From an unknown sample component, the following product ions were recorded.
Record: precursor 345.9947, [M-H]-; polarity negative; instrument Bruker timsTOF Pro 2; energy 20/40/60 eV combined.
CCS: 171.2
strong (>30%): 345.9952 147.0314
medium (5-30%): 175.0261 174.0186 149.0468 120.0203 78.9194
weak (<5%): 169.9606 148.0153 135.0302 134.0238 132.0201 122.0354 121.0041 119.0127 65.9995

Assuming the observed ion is [M-H]-, M is 345.9947 + 1.0073 = 347.0020 Da.
Elemental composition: C13H10BrN5O2, +0.5 ppm, RDBE 11.
Explaining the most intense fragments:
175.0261 C7H3N4O2-, loss of C6H6BrN
174.0186 C7H2N4O2-, loss of C6H7BrN
147.0314 C6H3N4O-, loss of C7H6BrNO
120.0203 C5H2N3O-, loss of C8H7BrN2O
78.9194 Br-, loss of C13H9N5O2; bromide
Here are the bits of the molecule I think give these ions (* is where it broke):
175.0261 *C(=O)Cn1[nH]cc2c(=O)ncnc1-2
147.0314 *Cn1[nH]cc2c(=O)ncnc1-2
The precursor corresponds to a C13H10BrN5O2 species with structure O=C(Cn1[nH]cc2c(=O)ncnc1-2)Nc1ccc(Br)cc1.
